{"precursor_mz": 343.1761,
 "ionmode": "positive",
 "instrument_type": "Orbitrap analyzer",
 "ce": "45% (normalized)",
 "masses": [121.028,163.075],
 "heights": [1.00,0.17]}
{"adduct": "[M+H]+", "candidate_formulas": "C18H22N4O3 (-1.1 ppm), C14H26F3N2O2P (+1.2 ppm), C15H28F2O4S (+3.5 ppm); 25 CHNOPSFCl formulas within 5 ppm", "formula": "C18H22N4O3", "rdbe": "10", "smiles": "CC(C)Oc1ccc(C(=O)Nc2nn(C)c3c2C(C)CC(=O)N3)cc1"}
